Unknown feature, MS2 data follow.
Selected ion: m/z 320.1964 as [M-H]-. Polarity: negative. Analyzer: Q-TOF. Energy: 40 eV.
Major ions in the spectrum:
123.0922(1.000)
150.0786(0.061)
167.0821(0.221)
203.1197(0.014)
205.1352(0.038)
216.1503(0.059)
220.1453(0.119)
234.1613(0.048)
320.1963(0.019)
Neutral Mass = 321.2052
Precursor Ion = C17H26N3O3-
Fragments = 234.1613 C13H20N3O-; 220.1453 C12H18N3O-; 216.1503 C13H18N3-; 205.1352 C12H17N2O-; 150.0786 C8H10N2O-; 123.0922 C7H11N2-
Formula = C17H27N3O3
Rdbe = 6
Groups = amide; morpholine; pyrazole
Smiles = O1CCC2(C1)CN(C(=O)c1cc(C(C)(C)C)n[nH]1)CC(C)(C)O2
